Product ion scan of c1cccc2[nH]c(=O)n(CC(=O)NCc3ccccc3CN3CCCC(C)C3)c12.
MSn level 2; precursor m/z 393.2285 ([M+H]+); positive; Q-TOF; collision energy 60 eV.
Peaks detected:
major, above 30% of base peak	119.061 [C7H7N2+], 120.081 [C8H10N+], 147.056 [C8H7N2O+]
moderate, 5-30%	77.039 [C6H5+], 91.054 [C7H7+], 93.070 [C7H9+], 105.070 [C8H9+]
Ion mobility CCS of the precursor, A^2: 192.2
